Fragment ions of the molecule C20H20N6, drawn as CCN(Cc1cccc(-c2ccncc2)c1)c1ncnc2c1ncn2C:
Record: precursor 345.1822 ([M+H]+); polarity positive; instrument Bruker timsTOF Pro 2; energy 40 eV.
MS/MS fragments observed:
high (above 30% of base peak)	168.081 [C12H10N+]	169.088 [C12H11N+]
mid (5-30%)	123.067	162.077 [C7H8N5+]	167.073 [C12H9N+]	170.096 [C12H12N+]	176.093 [C8H10N5+]	345.182 [C20H21N6+]
low (below 5%)	141.070	183.092 [C12H11N2+]
CCS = 190.7
